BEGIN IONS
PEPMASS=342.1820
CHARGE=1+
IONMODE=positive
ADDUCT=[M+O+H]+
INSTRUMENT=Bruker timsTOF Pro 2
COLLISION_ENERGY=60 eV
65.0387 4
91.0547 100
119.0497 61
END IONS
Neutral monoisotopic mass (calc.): 325.1790
Suggest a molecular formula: C19H23N3O2
Can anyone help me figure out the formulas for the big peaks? 119.0497 C8H7O+; 91.0547 C7H7+; 65.0387 C5H5+
The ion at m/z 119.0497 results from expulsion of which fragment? C11H17N3O2
Structure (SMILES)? Oc1cccc(C(C)NC(=O)N2CCN(C)c3ccccc3C2)c1
